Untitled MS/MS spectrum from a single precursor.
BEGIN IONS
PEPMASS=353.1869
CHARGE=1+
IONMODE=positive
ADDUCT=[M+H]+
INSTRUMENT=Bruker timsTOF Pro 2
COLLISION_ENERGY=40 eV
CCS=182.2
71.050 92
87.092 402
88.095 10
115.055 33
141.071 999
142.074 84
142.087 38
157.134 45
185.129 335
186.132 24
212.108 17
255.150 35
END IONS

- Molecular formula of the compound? C21H24N2O3
- Translate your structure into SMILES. O=C(Cc1cccc2ccccc12)N1CCN(C(=O)C2CCCO2)CC1
